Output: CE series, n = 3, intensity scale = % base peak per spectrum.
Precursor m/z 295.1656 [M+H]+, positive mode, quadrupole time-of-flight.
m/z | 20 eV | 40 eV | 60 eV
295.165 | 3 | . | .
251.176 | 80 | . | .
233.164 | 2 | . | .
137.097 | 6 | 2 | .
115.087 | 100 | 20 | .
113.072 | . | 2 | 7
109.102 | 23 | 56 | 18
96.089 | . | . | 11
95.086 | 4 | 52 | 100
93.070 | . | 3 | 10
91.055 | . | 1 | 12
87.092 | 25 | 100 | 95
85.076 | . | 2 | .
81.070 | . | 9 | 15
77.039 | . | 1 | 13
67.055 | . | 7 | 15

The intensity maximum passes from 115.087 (C5H11N2O+) at low energy to 95.086 (C7H11+) at high energy.
Question: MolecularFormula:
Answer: C15H22N2O4
Question: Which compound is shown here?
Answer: 2-[4-(2-{bicyclo[2.2.1]heptan-2-yl}acetyl)piperazin-1-yl]-2-oxoacetic acid
Question: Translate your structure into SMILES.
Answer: O=C(O)C(=O)N1CCN(C(=O)CC2CC3CCC2C3)CC1
